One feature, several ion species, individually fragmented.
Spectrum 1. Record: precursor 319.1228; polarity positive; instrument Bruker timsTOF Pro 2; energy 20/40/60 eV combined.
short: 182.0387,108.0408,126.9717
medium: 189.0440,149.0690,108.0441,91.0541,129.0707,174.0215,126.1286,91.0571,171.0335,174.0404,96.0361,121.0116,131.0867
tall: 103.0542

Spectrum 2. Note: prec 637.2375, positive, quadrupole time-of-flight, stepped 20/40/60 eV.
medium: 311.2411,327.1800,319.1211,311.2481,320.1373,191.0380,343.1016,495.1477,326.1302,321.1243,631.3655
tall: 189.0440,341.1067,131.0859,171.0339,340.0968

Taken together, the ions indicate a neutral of 318.1155 from 319.1228 as [M+H]+; 318.1151 from 637.2375 as [2M+H]+.
So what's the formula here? C15H18N4O2S. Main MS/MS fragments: from the [2M+H]+ precursor, 189.0440 C5H9N4O2S+, 171.0339 C5H7N4OS+, 131.0859 C10H11+. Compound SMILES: CS(=O)c1nncn1CC(=O)NC1(c2ccccc2)CCC1.
